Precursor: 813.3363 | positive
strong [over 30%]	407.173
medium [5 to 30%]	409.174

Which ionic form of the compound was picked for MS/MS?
[2M+H]+
What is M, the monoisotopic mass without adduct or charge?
406.1641
Give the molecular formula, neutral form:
C22H22N4O4
Instrument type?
Bruker timsTOF Pro 2
Which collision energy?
20 eV
Collision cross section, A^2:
268.7
